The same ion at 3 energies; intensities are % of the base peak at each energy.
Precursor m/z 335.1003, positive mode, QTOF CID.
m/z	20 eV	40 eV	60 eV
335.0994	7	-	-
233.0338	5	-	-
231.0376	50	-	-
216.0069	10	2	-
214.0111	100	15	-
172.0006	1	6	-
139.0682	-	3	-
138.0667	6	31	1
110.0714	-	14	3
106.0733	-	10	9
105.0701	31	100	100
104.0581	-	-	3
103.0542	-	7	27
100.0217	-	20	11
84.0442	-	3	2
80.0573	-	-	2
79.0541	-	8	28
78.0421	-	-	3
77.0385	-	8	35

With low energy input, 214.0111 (C7H8N3OS2+) is the prominent product ion; with high energy input, 105.0701 (C8H9+) is.
Question: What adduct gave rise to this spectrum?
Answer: [M+H]+
Question: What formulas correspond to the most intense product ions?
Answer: 231.0376 C7H11N4OS2+; 214.0111 C7H8N3OS2+; 105.0701 C8H9+; 103.0542 C8H7+; 100.0217 C4H6NS+; 79.0541 C6H7+; 77.0385 C6H5+
Question: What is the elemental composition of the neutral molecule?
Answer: C15H18N4OS2
Question: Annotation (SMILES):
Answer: CC(NC(=O)CSc1nnc(NC2CC2)s1)c1ccccc1
